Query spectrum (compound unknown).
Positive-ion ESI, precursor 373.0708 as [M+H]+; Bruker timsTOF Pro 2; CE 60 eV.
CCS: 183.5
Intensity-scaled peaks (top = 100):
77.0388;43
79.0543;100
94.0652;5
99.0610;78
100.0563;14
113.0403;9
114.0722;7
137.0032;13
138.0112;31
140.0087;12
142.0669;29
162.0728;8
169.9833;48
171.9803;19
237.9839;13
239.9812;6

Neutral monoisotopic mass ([M+H]+): 373.0708 - 1.0073 = 372.0635 Da
Elemental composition C15H15ClF2N4OS (+3.2 ppm, RDBE 9), picked from 174 formulas within 10 ppm.
Interpretation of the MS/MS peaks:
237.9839 C9H5ClN3OS+, loss of C6H11F2N
162.0728 C7H10F2NO+, loss of C8H6ClN3S
142.0669 C7H9FNO+, loss of C8H7ClFN3S
100.0563 C5H7FN+, loss of C10H9ClFN3OS
99.0610 C6H8F+, loss of C9H8ClFN4OS
79.0543 C6H7+, loss of C9H9ClF2N4OS
77.0388 C6H5+, loss of C9H11ClF2N4OS; phenyl
Annotation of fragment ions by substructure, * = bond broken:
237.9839 *C(=O)Nc1nc(-c2ccccc2Cl)ns1
162.0728 *C(=O)N1CCCC(F)(F)CC1
79.0543 *c1ccccc1*
77.0388 *c1ccccc1*
Record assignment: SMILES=O=C(Nc1nc(-c2ccccc2Cl)ns1)N1CCCC(F)(F)CC1; formula=C15H15ClF2N4OS
